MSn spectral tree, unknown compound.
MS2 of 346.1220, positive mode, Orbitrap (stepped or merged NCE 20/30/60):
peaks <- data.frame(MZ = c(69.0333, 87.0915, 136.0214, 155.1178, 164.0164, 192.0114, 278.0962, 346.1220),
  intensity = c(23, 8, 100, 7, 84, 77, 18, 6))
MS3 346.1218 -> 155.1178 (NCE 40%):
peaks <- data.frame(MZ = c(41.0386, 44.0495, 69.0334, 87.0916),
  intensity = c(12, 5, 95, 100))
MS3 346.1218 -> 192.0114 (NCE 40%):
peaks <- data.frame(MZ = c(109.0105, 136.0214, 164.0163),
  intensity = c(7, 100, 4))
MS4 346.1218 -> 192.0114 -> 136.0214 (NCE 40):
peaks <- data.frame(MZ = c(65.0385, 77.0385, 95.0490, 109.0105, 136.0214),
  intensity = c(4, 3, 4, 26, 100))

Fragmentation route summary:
C17H20N3O3S+ -(C9H5NO2S)-> C8H15N2O+
C17H20N3O3S+ -(C8H14N2O)-> C9H6NO2S+ -(C2O2)-> C7H6NS+
Adduct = [M+H]+
Formula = C17H19N3O3S
Smiles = O=C(Cn1c(=O)sc2ccccc21)N1CCN(C(=O)C2CC2)CC1
